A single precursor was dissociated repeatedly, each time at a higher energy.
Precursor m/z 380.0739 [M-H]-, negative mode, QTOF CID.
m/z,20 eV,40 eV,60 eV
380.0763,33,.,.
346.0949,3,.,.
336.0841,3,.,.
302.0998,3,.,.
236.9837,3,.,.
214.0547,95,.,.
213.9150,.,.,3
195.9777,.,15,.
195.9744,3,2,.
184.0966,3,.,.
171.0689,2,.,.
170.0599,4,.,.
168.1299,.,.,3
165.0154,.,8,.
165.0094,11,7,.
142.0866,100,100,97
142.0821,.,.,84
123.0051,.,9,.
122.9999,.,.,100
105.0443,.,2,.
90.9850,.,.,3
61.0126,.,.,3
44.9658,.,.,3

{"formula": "C16H19N3O4S2", "smiles": "CC1CCC(C(=O)O)CN1C(=O)CSCc1cc(=O)n2ccsc2n1"}
